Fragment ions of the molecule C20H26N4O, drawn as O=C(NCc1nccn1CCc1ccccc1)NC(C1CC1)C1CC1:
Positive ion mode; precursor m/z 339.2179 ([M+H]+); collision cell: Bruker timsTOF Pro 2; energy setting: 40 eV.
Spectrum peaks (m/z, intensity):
# +++ (over 30%)
105.0707 / 185.1081
# ++ (5 to 30%)
67.0547 / 95.0862 / 228.1135
# + (up to 5%)
81.0448 / 93.0704 / 170.0841
Ion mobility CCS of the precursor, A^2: 181.7
